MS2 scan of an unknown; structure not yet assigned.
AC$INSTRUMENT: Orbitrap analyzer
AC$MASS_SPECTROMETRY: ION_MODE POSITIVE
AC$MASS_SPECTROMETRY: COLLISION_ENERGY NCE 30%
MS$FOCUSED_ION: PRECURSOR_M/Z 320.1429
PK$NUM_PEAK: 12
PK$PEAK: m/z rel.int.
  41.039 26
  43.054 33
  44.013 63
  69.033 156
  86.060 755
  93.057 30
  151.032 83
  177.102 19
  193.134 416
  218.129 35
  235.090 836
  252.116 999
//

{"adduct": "[M+H]+", "formula": "C16H21N3O2S", "smiles": "CC(C)CC(=O)Nc1ccc(NC(=S)NC(=O)C2CC2)cc1"}
